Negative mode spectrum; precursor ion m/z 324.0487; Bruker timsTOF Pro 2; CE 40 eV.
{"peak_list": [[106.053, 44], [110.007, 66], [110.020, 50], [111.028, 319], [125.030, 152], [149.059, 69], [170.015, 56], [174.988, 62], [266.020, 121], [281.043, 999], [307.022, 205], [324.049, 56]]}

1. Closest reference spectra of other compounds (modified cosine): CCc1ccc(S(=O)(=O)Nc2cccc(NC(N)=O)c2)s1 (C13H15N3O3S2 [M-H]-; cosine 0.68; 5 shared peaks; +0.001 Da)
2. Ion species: [M-H]-
3. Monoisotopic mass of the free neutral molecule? 325.0555
4. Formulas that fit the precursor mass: C13H15N3O3S2 (+1.5 ppm), C10H16FN3O4S2 (-2.0 ppm), C10H13F2N3O5S (+4.9 ppm), C11H12N5O5P (-5.0 ppm); 81 CHNOPSFCl formulas within 10 ppm
5. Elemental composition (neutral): C13H15N3O3S2
6. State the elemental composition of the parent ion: C13H14N3O3S2-
7. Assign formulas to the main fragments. 307.022 C13H11N2O3S2-; 281.043 C12H13N2O2S2-; 111.028 C6H7S-
8. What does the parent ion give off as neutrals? H3N (ammonia) to 307.022; CHNO (isocyanic acid) to 281.043
9. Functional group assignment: aniline nitrogen; sulfonamide; urea; benzene ring; thiophene
10. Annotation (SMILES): c1cc(NC(N)=O)ccc1NS(=O)(=O)c1ccc(CC)s1
